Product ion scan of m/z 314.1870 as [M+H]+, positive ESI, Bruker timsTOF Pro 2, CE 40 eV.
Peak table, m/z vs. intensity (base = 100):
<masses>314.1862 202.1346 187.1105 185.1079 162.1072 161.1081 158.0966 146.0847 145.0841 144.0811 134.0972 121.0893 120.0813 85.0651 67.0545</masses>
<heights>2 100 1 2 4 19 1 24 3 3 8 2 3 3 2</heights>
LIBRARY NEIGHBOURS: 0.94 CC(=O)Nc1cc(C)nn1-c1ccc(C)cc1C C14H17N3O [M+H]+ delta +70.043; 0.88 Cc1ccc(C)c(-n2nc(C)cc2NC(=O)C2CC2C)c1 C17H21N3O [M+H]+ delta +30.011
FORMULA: C18H23N3O2
FRAGMENTS: 202.1346 C12H16N3+
SMILES: Cc1cc(C)cc(-n2nc(C)cc2NC(=O)C2CCOCC2)c1
